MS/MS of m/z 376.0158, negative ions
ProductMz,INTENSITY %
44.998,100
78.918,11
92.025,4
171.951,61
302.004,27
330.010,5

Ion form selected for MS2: [M+HCOO]-. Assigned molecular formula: C12H10BrN7. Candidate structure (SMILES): Brc1cnc(NCc2cn(-c3ccncc3)nn2)nc1. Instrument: Orbitrap ID-X. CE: merged NCE 15/20/60.
